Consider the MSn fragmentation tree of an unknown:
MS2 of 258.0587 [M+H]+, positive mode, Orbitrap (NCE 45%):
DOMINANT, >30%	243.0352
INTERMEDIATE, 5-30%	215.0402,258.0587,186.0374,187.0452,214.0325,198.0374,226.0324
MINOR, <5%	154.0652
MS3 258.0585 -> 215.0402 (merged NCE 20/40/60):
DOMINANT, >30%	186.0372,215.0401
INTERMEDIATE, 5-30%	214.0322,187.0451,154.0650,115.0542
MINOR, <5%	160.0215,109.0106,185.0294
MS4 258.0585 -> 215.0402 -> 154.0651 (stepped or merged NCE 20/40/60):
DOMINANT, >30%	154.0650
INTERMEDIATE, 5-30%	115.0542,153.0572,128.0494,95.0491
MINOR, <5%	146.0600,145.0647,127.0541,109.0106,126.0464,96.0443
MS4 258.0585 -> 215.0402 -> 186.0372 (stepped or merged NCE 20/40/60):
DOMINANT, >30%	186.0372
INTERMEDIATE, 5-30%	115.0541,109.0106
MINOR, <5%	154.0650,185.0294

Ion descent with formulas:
C14H12NO2S+ -(C2H3O)-> C12H9NOS+ -(CHO)-> C11H8NS+
1. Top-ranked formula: C14H11NO2S
2. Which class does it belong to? Methoxyphenols
3. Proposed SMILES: COc1cc(-c2nc3ccccc3s2)ccc1O
